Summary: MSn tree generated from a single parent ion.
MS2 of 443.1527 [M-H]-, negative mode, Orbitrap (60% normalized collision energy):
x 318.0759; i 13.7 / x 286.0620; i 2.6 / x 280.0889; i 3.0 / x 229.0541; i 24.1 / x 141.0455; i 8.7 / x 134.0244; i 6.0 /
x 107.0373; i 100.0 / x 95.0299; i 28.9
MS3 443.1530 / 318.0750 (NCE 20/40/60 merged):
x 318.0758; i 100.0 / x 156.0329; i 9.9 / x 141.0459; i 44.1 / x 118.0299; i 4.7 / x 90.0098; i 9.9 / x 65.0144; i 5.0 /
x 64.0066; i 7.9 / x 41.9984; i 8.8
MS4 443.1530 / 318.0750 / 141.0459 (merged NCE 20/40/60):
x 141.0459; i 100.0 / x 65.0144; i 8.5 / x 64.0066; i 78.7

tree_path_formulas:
C25H20FN4O3-, minus C8H10F gives C17H10N4O3-, minus C8H5N2O3 gives C9H5N2-
1. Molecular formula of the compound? C25H21FN4O3
2. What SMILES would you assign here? CCOc1ccc(NC(=O)c2cnn(-c3ccccc3)c2NC(=O)c2ccccc2F)cc1
3. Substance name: N-(4-ethoxyphenyl)-5-[(2-fluorobenzoyl)amino]-1-phenyl-1H-pyrazole-4-carboxamide
